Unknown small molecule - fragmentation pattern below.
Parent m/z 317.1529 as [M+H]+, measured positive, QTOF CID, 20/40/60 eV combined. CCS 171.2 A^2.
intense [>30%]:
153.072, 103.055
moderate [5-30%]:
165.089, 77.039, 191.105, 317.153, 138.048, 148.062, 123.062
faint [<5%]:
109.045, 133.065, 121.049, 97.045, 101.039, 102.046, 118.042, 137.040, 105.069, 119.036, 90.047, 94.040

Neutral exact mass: 316.1448. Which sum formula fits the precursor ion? C15H18FN6O+. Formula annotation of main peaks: 153.072 C9H10FO+, 103.055 C8H7+, 77.039 C6H5+. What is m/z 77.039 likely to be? C6H5+. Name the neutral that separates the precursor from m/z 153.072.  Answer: C6H8N6. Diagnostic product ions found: 109.045 = fluorobenzyl, 77.039 = phenyl. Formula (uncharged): C15H17FN6O. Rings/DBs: 10. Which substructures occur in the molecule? methoxy; aniline nitrogen; benzene ring; pyrazole; pyrimidine; aryl fluoride. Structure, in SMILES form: c1(OC)cccc(F)c1C(C)Nc1nc(N)c2cnn(C)c2n1.
